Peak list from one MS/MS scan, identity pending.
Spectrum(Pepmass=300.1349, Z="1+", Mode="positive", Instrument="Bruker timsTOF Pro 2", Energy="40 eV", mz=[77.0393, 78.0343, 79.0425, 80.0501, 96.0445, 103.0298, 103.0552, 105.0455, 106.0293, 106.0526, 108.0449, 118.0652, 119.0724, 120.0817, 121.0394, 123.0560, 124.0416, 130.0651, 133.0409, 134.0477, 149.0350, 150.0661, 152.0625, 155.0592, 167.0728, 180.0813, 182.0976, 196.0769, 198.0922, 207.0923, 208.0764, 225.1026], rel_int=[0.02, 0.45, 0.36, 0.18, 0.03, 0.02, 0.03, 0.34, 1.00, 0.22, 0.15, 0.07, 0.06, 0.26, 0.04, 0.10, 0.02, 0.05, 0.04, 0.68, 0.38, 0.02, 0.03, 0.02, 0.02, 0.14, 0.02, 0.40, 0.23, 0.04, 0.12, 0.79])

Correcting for [M+H]+, the parent compound comes out at 300.1349 - 1.0073 = 299.1276 Da.
Q: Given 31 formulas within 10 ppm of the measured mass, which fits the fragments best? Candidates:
C16H17N3O3 +2.1 ppm, 99%
C9H14FN9O2 +7.3 ppm, 99%
C11H15F2N7O -10.0 ppm, 99%
Rather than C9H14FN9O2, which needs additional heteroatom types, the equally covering C16H17N3O3 is selected (+2.1 ppm, RDBE 10).
Annotated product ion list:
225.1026 C14H13N2O+, loss of C2H5NO2
134.0477 C7H6N2O+, loss of C9H12NO2
106.0293 C6H4NO+, loss of C10H14N2O2
79.0425 C5H5N+, loss of C11H13N2O3
78.0343 C5H4N+, loss of C11H14N2O3
Answer: C16H17N3O3, CONC(=O)C(Cc1ccccc1)NC(=O)c1cccnc1
